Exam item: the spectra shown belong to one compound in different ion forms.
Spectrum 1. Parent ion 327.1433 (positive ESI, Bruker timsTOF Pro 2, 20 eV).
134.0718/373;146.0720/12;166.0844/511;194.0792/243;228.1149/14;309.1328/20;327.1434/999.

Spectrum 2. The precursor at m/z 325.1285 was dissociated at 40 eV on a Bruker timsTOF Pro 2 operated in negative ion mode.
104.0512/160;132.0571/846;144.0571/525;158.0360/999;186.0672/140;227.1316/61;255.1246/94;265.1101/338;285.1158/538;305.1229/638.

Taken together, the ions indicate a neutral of 326.1360 from 327.1433 as [M+H]+, 326.1358 from 325.1285 as [M-H]-.
- From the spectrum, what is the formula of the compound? C15H17F3N4O
- Fragment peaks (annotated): from the [M-H]- precursor, 305.1229 C15H15F2N4O-; 285.1158 C15H14FN4O-; 158.0360 C8H4N3O-; 144.0571 C8H6N3-; 132.0571 C7H6N3-
- Output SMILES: O=C(Nc1ccc2c[nH]nc2c1)C1CCCN(CC(F)(F)F)C1
